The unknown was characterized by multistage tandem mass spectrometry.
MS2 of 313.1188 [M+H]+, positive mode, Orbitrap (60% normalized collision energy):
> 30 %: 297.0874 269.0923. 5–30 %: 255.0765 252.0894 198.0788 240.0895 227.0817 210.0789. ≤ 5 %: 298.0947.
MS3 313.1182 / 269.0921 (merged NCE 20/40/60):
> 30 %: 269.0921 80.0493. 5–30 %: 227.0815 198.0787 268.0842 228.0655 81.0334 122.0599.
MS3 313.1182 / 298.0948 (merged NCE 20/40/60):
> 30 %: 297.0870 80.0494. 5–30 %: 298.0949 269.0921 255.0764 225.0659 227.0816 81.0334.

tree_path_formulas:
C17H17N2O4+, minus C2H4O gives C15H13N2O3+
C17H17N2O4+, minus CH3 gives C16H14N2O4+
Which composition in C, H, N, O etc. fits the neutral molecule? C17H16N2O4
Annotated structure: COc1ccc(-c2nc3ccc(NC(C)=O)cc3o2)cc1OC
